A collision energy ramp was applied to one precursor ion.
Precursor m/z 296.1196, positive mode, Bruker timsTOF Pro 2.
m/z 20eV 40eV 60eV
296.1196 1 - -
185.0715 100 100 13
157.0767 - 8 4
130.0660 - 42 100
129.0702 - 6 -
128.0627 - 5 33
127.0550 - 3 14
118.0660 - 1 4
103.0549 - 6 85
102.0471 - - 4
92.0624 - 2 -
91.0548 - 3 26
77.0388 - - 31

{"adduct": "[M+H]+", "fragments": "185.0715 C11H9N2O+; 77.0388 C6H5+", "formula": "C17H14FN3O", "smiles": "Cc1ccc(-c2cc(C(=O)Nc3ccccc3F)[nH]n2)cc1"}
